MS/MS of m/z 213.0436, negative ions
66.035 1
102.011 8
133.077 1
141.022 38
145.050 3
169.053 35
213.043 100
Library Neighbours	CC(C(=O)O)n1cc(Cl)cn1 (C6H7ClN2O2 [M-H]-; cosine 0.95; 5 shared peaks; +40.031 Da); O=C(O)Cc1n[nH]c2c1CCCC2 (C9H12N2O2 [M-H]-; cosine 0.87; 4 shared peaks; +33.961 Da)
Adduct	[M-H]-
Formula	C9H11ClN2O2
Fragments	141.022 C6H6ClN2-
Rdbe	5
Groups	carboxylic acid; pyrazole; aryl chloride
Smiles	n1c(C2CC2)c(Cl)cn1C(C)C(=O)O
Instrument	Orbitrap ID-X, MSn scans merged into one pseudo-MS2
Collision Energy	NCE 20/30/40/60 merged
